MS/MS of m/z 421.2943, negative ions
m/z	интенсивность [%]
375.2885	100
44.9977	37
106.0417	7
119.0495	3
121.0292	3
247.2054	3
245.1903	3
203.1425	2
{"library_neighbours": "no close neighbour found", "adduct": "[M+HCOO]-", "formula": "C24H40O3", "class": "Lipids and lipid-like molecules > Steroids and steroid derivatives > Bile acids, alcohols and derivatives", "smiles": "C1CC2C3CCC4CC(O)CCC4(C)C3CCC2(C)C1C(C)CCC(=O)O", "name": "Lithocholic acid", "instrument": "Orbitrap ID-X", "collision_energy": "NCE 60%"}
